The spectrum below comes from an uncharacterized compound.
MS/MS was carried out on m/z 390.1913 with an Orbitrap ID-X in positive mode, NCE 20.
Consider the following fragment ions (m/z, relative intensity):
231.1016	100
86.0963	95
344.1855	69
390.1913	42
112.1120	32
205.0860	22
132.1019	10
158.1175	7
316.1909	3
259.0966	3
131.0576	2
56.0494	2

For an [M+H]+ ion, the uncharged species has mass 390.1913 - 1.0073 = 389.1840 Da.
38 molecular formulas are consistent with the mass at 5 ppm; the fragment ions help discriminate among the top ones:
C12H29FN5O6P +0.2 ppm, 100%
C13H29ClFN5O5 -0.3 ppm, 94%
C21H27NO6 +0.5 ppm, 100%
C11H25F2N7O6 +1.5 ppm, 100%
C12H26F3N7O2S +5.0 ppm, 79%
Fragment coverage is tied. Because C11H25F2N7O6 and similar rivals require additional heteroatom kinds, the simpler C21H27NO6 is chosen (+0.5 ppm; RDBE 9).
Here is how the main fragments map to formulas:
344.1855 C20H26NO4+, loss of formic acid (or H2O + CO) (CH2O2)
231.1016 C14H15O3+, loss of C7H13NO3
205.0860 C12H13O3+, loss of C9H15NO3
158.1175 C8H16NO2+, loss of C13H12O4
132.1019 C6H14NO2+, loss of C15H14O4
112.1120 C7H14N+, loss of C14H14O6
86.0963 C5H12N+, loss of C16H16O6; leucine/isoleucine immonium
Substructure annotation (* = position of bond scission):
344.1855 *C(CC(C)C)NC(=O)C(C)Oc1ccc2c(CC)cc(=O)oc2c1C
231.1016 *C(C)Oc1ccc2c(CC)cc(=O)oc2c1C
205.0860 *Oc1ccc2c(CC)cc(=O)oc2c1C
158.1175 *OC(C)C(=O)NC(*)CC(C)C
Pretty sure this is EiM07-16861, C21H27NO6, SMILES CC(C)CC(NC(=O)C(C)Oc1ccc2c(CC)cc(=O)oc2c1C)C(=O)O.
